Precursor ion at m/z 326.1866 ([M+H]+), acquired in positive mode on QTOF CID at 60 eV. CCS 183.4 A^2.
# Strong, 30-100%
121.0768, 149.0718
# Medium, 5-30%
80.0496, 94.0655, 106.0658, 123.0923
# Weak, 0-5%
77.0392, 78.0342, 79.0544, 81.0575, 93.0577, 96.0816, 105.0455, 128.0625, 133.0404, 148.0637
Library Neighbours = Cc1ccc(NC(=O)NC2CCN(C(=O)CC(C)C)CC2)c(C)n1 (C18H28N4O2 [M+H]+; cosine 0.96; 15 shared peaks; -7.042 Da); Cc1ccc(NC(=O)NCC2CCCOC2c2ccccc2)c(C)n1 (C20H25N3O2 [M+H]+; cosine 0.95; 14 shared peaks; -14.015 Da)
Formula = C19H23N3O2
Smiles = Cc1ccc(NC(=O)NCC2(c3ccccc3)CC(O)C2)c(C)n1
